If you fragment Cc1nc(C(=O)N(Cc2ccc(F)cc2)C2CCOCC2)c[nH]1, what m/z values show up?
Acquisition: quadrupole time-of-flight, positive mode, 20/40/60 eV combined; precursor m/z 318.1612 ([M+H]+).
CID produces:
(83.0296,7); (95.0608,4); (109.0452,100) C7H6F+; (191.0981,20); (318.1613,10) C17H21FN3O2+
Ion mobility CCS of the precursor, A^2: 179.7
